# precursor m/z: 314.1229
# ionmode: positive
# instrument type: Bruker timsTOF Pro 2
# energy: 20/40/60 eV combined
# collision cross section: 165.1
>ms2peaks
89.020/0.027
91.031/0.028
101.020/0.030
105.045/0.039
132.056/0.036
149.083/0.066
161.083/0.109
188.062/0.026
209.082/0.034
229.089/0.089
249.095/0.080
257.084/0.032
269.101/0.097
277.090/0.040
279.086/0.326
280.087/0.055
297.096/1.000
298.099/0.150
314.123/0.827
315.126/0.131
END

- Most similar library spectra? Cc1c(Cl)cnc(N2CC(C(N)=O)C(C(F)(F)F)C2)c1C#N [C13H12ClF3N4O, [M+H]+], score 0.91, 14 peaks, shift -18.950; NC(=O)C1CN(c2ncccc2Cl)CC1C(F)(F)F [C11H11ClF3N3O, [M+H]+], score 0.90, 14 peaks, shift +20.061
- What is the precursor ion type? [M+H]+
- Which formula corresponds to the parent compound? C13H14F3N5O
- Molecular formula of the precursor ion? C13H15F3N5O+
- What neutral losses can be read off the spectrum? H3N (ammonia) to 297.096, CH3NO (formamide (or NH3 + CO)) to 269.101
- Report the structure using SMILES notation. Cc1nnc(N2CC(C(N)=O)C(C(F)(F)F)C2)c(C#N)c1C
